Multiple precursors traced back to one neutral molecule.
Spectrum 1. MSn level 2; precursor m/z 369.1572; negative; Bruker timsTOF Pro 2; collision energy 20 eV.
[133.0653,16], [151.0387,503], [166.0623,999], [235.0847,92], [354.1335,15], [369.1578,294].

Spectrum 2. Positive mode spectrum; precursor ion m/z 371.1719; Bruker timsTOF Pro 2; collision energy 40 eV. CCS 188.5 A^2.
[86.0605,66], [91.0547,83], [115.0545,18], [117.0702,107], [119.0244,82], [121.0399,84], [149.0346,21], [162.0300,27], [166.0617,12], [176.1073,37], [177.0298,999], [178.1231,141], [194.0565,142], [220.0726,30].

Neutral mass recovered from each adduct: 370.1645 from 369.1572 as [M-H]-, 370.1646 from 371.1719 as [M+H]+.
Question: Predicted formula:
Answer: C19H22N4O4
Question: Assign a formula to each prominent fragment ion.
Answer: from the [M+H]+ precursor, 194.0565 C8H8N3O3+, 178.1231 C11H16NO+, 177.0298 C8H5N2O3+, 121.0399 C6H5N2O+, 117.0702 C9H9+
Question: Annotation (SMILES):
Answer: COc1ncc(NC(=O)N2CCOCC2Cc2ccccc2)cc1C(N)=O
